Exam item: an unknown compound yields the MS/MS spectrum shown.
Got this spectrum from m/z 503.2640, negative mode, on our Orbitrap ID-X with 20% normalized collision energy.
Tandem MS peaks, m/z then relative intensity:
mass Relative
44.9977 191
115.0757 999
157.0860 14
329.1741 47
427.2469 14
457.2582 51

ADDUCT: [M+HCOO]-
NEUTRAL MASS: 458.2668
FRAGMENTS: 457.2582 C27H37O6-, 329.1741 C20H25O4-, 115.0757 C6H11O2-, 44.9977 CHO2-
FORMULA: C27H38O6
RDBE: 9
GROUPS: ester, ketone, alcohol, steroid-type tetracycle
SMILES: CC(C)(C)CC(=O)OCC(=O)C1(O)CCC2C3CCC4=CC(=O)C=CC4(C)C3C(O)CC21C
NAME: prednisolone tebutate
